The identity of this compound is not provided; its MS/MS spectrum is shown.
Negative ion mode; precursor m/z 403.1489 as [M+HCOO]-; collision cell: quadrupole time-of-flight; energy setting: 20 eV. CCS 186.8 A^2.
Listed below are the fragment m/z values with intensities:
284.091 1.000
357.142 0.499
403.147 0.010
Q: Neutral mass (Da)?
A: 358.1504
Q: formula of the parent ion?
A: C18H22F3N2O5-
Q: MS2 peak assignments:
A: 357.142 C17H20F3N2O3-; 284.091 C14H13F3NO2-
Q: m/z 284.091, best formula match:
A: C14H13F3NO2-
Q: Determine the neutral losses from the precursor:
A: CH2O2 (formic acid from the adduct) to 357.142
Q: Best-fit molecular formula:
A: C17H21F3N2O3
Q: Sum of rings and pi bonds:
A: 7
Q: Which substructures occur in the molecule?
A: amide; alcohol; benzene ring; piperidine; trifluoromethyl
Q: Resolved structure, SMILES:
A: CNC(=O)CC1(O)CCCN(C(=O)c2ccc(C(F)(F)F)cc2C)C1
